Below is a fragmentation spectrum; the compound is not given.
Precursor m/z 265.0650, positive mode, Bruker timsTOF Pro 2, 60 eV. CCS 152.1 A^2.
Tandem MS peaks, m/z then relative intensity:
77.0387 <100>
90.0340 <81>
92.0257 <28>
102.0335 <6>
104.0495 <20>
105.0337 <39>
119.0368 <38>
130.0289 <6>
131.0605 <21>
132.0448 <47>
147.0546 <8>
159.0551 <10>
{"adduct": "[M+H]+", "formula": "C12H12N2O3S", "smiles": "COC(=O)CSc1nc2ccccc2c(=O)n1C"}
